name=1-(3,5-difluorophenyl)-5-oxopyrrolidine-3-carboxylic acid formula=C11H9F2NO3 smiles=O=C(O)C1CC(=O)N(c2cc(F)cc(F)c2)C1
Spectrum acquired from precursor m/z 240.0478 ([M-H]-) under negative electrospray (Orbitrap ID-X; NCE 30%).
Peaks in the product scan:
strong (above 30% of base peak): 99.008 [C4H3O3-]	128.031 [C6H4F2N-]	196.058 [C10H8F2NO-] | medium (5-30%): 55.019 [C3H3O-]	67.019 [C4H3O-]	154.011 [C7H2F2NO-]	210.037 [C10H6F2NO2-] | weak (below 5%): 240.048 [C11H8F2NO3-]
